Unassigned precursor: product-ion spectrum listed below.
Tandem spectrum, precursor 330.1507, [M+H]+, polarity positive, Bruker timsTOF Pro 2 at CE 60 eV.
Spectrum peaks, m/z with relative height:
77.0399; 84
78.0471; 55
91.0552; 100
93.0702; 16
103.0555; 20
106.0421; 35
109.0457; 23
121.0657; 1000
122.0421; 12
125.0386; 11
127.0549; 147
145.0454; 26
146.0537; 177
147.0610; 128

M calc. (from [M+H]+): 330.1507 - 1.0073 = 329.1434 Da
A 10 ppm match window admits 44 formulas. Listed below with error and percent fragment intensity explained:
C12H20FN7OS 0.0 ppm, 99%
C19H20FNO3 +2.1 ppm, 100%
C17H17F2N5 -5.4 ppm, 100%
C12H17F2N7O2 +6.8 ppm, 100%
C14H18F3N5O -8.9 ppm, 99%
The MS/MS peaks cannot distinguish C19H20FNO3 from C17H17F2N5. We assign C19H20FNO3 (+2.1 ppm error, RDBE 10).
With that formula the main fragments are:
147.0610 C10H8F+, loss of C9H13NO3
146.0537 C10H7F+, loss of C9H14NO3
Spectrum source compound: O=C(Cc1ccc(OC)cc1)N1CC(O)CC1c1ccc(F)cc1, C19H20FNO3.
